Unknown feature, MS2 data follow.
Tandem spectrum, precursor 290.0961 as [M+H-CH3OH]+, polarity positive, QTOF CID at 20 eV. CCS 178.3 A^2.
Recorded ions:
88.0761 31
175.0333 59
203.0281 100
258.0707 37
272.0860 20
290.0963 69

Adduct [M+H-CH3OH]+ -> M = 290.0961 + 31.0189 = 321.1150 Da
Formula: C15H19N3O3S, +1.0 ppm, RDBE 8 (one of 51 candidates at 10 ppm).
Top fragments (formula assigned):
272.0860 C14H14N3OS+, loss of water (H2O)
258.0707 C13H12N3OS+, loss of methanol (CH4O)
203.0281 C10H7N2OS+, loss of C4H9NO
175.0333 C9H7N2S+, loss of C5H9NO2
88.0761 C4H10NO+, loss of C10H6N2OS
Fragment-to-structure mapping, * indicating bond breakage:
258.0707 *C(*)C(C)NC(=O)Cc1csc(-c2ccccn2)n1
203.0281 *C(=O)Cc1csc(-c2ccccn2)n1
175.0333 *Cc1csc(-c2ccccn2)n1
What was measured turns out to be COC(OC)C(C)NC(=O)Cc1csc(-c2ccccn2)n1, i.e. C15H19N3O3S.
